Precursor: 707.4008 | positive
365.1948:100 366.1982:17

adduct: [2M+Na]+
neutral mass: 342.2056
formula: C19H26N4O2
instrument: Bruker timsTOF Pro 2
collision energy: 20/40/60 eV combined
ccs: 278.7
